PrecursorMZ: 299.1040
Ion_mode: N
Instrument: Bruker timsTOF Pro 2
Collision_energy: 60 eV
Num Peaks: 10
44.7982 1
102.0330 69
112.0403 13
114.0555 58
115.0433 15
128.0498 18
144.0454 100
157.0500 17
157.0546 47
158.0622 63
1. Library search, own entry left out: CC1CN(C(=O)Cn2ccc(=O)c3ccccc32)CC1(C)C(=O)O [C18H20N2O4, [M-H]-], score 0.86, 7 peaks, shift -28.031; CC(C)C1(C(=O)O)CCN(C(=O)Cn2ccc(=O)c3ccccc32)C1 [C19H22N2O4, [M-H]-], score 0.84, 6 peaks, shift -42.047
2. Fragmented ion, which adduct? [M-H]-
3. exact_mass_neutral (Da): 300.1110
4. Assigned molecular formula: C16H16N2O4
5. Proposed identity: 1-[2-(4-oxo-1,4-dihydroquinolin-1-yl)acetyl]pyrrolidine-3-carboxylic acid
6. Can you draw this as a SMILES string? O=C(O)C1CCN(C(=O)Cn2ccc(=O)c3ccccc32)C1
